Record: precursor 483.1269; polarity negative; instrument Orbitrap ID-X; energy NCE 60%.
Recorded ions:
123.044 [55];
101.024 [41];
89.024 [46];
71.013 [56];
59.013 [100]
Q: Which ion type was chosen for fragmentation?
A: [M+Cl]-
Q: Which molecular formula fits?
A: C19H28O12
Q: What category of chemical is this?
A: Organic oxygen compounds / Organooxygen compounds
Q: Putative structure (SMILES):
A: Cc1cc(O)cc(OC2OC(COC3OC(CO)C(O)C(O)C3O)C(O)C(O)C2O)c1
Q: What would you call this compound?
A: Orcinol gentiobioside
Q: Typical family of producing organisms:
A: Hypoxidaceae
